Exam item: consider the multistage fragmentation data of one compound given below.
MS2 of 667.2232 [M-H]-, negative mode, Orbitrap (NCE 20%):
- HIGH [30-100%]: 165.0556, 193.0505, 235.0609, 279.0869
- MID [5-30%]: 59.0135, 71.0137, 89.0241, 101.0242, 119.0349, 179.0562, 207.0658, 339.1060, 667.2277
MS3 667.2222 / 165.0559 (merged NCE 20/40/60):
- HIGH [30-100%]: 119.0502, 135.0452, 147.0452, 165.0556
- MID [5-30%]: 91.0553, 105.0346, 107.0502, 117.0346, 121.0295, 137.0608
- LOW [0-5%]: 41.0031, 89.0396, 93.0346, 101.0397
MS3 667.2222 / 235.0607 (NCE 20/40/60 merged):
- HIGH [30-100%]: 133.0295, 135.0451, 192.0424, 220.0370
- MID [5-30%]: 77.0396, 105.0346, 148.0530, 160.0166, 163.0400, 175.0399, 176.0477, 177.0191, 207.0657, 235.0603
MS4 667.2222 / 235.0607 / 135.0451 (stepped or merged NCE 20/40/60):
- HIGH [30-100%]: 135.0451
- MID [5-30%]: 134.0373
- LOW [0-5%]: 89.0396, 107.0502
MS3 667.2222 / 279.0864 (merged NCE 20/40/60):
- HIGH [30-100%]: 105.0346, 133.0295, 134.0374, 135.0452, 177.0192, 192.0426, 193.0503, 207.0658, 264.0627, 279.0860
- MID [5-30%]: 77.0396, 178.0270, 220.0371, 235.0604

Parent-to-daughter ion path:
C31H39O16-, minus C22H30O13 gives C9H9O3-
C31H39O16-, minus C19H28O11 gives C12H11O5-, minus C4H4O3 gives C8H7O2-
C31H39O16-, minus C17H24O10 gives C14H15O6-
FORMULA: C31H40O16
SMILES: COc1ccc(C=CC(=O)OC2C(C)OC(OC3C=C(CO)C4C(OC5OC(CO)C(O)C(O)C5O)OC=CC34)C(O)C2O)cc1O
NAME: Scropheanoside I
